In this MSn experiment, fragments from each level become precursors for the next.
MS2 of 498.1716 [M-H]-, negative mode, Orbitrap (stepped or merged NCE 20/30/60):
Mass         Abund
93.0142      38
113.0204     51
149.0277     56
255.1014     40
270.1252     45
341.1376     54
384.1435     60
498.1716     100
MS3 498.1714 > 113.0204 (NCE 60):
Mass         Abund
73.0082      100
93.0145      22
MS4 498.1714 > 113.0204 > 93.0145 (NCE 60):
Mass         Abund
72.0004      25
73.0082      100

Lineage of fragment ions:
C27H26F2NO6- -(C21H23NO6)-> C6H3F2- -(FH)-> C6H2F-
Best-fit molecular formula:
C27H27F2NO6
Into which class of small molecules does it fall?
Carboxylic acids and derivatives / Amino acids, peptides, and analogues
Inferred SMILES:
CCOCc1cc(OC)c(-c2ccc(CC(NC(=O)c3c(F)cccc3F)C(=O)O)cc2)c(OC)c1
Proper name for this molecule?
Firategrast
